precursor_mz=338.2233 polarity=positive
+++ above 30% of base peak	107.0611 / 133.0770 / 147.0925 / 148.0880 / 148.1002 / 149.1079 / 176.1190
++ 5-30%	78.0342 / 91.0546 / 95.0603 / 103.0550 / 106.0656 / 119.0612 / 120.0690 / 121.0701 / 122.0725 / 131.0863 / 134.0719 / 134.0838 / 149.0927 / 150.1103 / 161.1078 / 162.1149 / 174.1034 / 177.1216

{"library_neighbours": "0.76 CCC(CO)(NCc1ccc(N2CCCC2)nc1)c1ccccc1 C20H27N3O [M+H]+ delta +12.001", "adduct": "[M+H]+", "candidate_formulas": "C21H27N3O (+1.8 ppm), C20H32ClNO (-3.6 ppm), C15H29F2N3O3 (-5.0 ppm), C16H27F4N3 (+5.7 ppm), C15H32ClN3O3 (+8.3 ppm); 17 CHNOPSFCl formulas within 10 ppm", "formula": "C21H27N3O", "precursor_ion": "C21H28N3O+", "fragments": "176.1190 C10H14N3+, 161.1078 C10H13N2+, 149.1079 C9H13N2+, 148.1002 C9H12N2+, 148.0880 C8H10N3+, 147.0925 C9H11N2+, 133.0770 C8H9N2+, 107.0611 C6H7N2+", "rdbe": "10", "smiles": "c1ccc(C2(NCc3ccc(N4CCCC4)nc3)CCOCC2)cc1", "instrument": "Bruker timsTOF Pro 2", "collision_energy": "60 eV", "ccs": "185.1"}
